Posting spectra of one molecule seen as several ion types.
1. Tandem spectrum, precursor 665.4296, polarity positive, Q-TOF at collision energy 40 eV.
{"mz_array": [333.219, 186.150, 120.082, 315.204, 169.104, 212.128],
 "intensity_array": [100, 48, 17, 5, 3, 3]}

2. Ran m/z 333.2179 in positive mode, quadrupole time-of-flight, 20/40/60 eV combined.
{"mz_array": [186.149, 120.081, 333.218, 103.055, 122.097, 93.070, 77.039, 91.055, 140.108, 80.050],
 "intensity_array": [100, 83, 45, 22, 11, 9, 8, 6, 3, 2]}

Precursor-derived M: 332.2112 from 665.4296 as [2M+H]+; 332.2106 from 333.2179 as [M+H]+.
Question: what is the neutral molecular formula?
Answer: C19H28N2O3
Question: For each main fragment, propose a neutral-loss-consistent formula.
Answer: from the [M+H]+ precursor, 186.149 C10H20NO2+; 122.097 C8H12N+; 120.081 C8H10N+; 103.055 C8H7+; 93.070 C7H9+
Question: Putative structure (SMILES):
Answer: CCOC1CC(O)C12CCN(C(=O)C(N)Cc1ccccc1)CC2
